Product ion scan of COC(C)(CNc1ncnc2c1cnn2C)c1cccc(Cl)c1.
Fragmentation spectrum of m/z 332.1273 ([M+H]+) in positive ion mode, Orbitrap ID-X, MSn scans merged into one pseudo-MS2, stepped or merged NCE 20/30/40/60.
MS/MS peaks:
m/z 300.101=999 = C15H15ClN5+ | 116.062=511 = C9H8+ | 115.054=426 = C9H7+ | 150.077=134 = C6H8N5+ | 151.031=105 = C9H8Cl+ | 259.074=96 | 283.075=87 = C15H12ClN4+ | 271.075=81 = C14H12ClN4+ | 332.127=76 = C16H19ClN5O+ | 133.051=55 = C6H5N4+ | 125.015=44 = C7H6Cl+ | 257.059=38 | 149.082=34 | 174.077=33 = C8H8N5+ | 168.057=25 = C9H11ClN+ | 256.051=25
